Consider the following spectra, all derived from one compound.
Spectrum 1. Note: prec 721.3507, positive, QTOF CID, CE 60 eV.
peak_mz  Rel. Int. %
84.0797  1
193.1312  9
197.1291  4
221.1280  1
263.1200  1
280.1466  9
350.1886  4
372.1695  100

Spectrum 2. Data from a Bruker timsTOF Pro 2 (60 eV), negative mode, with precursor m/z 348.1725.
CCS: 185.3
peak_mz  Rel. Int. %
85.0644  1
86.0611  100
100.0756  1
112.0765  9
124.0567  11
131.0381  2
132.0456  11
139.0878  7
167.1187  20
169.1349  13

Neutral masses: 349.1807 from 721.3507 as [2M+Na]+, 349.1798 from 348.1725 as [M-H]-.
Suggest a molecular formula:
C18H24FN3O3
Top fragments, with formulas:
from the [M-H]- precursor, 169.1349 C9H17N2O-; 167.1187 C9H15N2O-; 132.0456 C8H6NO-; 124.0567 C7H7FN-; 86.0611 C4H8NO-
SMILES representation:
Cc1ccc(F)c(NC(=O)C(=O)N2CCCC(NC(=O)C(C)C)C2)c1
Name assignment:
N-(1-{[(2-fluoro-5-methylphenyl)carbamoyl]carbonyl}piperidin-3-yl)-2-methylpropanamide
